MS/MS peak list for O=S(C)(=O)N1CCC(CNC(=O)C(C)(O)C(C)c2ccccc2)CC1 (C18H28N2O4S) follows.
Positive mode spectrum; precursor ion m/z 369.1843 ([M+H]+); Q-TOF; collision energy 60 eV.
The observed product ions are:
+++ 30-100%	84.081 [C5H10N+] 85.089 [C5H11N+] 91.055 [C7H7+] 98.097 [C6H12N+] 176.075 [C7H14NO2S+]
++ 5-30%	82.065 [C5H8N+] 96.081 [C6H10N+] 97.089 [C6H11N+] 105.070 [C8H9+] 108.012 [C2H6NO2S+] 116.063 [C9H8+] 122.027 [C3H8NO2S+] 131.086 [C10H11+] 141.102 [C7H13N2O+]
+ 0-5%	69.071 [C5H9+] 129.070 [C10H9+]
Collision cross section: 182.9
